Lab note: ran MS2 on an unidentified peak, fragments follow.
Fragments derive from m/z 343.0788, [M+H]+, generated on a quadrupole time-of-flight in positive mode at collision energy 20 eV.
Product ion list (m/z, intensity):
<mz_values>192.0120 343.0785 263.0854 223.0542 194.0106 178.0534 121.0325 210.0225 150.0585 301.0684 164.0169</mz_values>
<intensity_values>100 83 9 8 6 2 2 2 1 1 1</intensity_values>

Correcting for [M+H]+, the parent compound comes out at 343.0788 - 1.0073 = 342.0715 Da.
Filtering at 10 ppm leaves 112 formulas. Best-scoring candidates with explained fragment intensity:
C13H16FN4O2PS -0.1 ppm, 100%
C12H12F2N6O2S +1.4 ppm, 100%
C14H18N2O4S2 +2.1 ppm, 100%
Fragment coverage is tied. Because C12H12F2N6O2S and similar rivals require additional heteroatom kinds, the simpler C14H18N2O4S2 is chosen (+2.1 ppm; RDBE 7).
With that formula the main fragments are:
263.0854 C13H15N2O2S+, loss of CH4O2S
223.0542 C10H11N2O2S+, loss of C4H8O2S
192.0120 C9H6NO2S+, loss of C5H13NO2S
Possible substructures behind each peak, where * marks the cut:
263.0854 *CC(C)N(C)C(=O)c1nc(-c2cccs2)oc1C
223.0542 *N(C)C(=O)c1nc(-c2cccs2)oc1C
192.0120 *C(=O)c1nc(-c2cccs2)oc1C
Answer: C14H18N2O4S2, Cc1oc(-c2cccs2)nc1C(=O)N(C)C(C)CS(C)(=O)=O
Stereochemical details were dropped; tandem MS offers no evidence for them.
